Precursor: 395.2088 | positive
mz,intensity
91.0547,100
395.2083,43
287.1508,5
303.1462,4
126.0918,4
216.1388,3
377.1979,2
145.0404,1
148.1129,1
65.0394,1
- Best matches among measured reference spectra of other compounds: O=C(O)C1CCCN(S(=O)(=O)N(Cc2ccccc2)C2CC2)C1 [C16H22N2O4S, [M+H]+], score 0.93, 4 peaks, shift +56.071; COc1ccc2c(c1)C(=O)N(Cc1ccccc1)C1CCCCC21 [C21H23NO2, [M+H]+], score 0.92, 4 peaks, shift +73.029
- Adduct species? [M+H]+
- Candidate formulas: C16H32Cl2N6O (+0.1 ppm), C22H26N4O3 (+2.6 ppm), C18H31FO8 (+3.1 ppm); 70 CHNOPSFCl formulas within 10 ppm
- Best-fit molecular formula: C22H26N4O3
- Fragment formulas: 303.1462 C15H19N4O3+; 287.1508 C15H19N4O2+; 216.1388 C14H18NO+; 126.0918 C7H12NO+; 91.0547 C7H7+
- Losses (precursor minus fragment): C7H8 (toluene) to 303.1462
- Hallmark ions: 91.0547 = benzyl/tropylium
- Propose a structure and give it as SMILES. Cc1ncc(C(=O)NCC2(CO)COCC(C)N2Cc2ccccc2)cc1C#N
- MS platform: Bruker timsTOF Pro 2
- CE: 20/40/60 eV combined
- Collision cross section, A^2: 200.8
